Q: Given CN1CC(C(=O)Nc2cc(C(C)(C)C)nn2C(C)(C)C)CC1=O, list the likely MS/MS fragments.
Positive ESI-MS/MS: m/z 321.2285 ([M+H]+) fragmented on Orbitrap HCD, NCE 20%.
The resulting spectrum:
[
(140.118; 4)
(141.138; 6)
(222.124; 50)
(265.166; 100)
]
